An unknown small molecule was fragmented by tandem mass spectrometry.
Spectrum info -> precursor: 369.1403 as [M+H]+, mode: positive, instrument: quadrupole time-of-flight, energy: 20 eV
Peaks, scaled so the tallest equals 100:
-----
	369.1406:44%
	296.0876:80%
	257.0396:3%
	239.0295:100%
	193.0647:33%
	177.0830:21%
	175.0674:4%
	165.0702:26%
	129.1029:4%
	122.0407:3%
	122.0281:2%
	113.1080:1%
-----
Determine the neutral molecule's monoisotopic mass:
368.1318
Parent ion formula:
C16H22FN4O3S+
Which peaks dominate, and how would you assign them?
296.0876 C13H15FN3O2S+, 239.0295 C10H8FN2O2S+, 177.0830 C10H10FN2+
Assignment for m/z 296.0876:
C13H15FN3O2S+
What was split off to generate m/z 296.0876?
C3H7NO
Molecular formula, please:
C16H21FN4O3S
Anyone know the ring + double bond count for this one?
8
Q: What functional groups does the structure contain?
amide; sulfonamide; benzene ring; pyrazole; aryl fluoride
Elucidated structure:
CCNC(=O)CN(CC)S(=O)(=O)c1cnn(-c2ccc(F)cc2)c1C
